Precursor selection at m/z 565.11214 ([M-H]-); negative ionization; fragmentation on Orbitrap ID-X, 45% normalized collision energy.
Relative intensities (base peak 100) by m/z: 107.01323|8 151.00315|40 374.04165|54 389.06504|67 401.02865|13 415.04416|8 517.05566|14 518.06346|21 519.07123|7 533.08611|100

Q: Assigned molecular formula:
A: C32H22O10
Q: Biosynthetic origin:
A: Shikimates and Phenylpropanoids / Flavonoids
Q: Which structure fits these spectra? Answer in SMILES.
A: COc1ccc(-c2cc(=O)c3c(O)cc(O)c(-c4cc(-c5cc(=O)c6c(O)cc(O)cc6o5)ccc4OC)c3o2)cc1
Q: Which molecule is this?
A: Isoginkgetin
